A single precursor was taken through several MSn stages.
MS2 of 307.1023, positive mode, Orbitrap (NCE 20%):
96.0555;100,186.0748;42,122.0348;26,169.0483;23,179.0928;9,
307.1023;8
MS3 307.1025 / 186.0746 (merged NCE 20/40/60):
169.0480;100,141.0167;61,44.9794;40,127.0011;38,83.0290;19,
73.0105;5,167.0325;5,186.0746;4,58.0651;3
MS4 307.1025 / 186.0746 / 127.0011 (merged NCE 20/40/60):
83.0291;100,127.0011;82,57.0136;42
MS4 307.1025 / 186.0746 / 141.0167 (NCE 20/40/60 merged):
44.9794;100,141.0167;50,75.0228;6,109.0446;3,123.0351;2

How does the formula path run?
C14H16FN4OS+, minus C5H3N3O gives C9H13FNS+, minus C3H9N gives C6H4FS+
C14H16FN4OS+, minus C5H3N3O gives C9H13FNS+, minus C2H7N gives C7H6FS+
1. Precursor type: [M+H]+
2. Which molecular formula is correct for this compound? C14H15FN4OS
3. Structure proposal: O=C(NCCCSc1ccc(F)cc1)Nc1ncccn1
